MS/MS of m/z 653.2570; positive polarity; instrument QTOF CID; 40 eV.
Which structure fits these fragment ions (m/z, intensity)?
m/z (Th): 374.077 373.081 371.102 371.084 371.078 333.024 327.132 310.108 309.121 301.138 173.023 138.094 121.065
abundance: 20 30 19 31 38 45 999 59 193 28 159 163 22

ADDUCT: [2M+H]+
NEUTRAL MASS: 326.1242
FORMULA: C16H17F3N2O2
FRAGMENTS: 327.132 C16H18F3N2O2+, 309.121 C16H16F3N2O+
RDBE: 8
SMILES: O=C1CCC(NC(=O)c2cccc(C(F)F)c2F)C2(CCC2)N1
NAME: 3-(difluoromethyl)-2-fluoro-N-{6-oxo-5-azaspiro[3.5]nonan-9-yl}benzamide
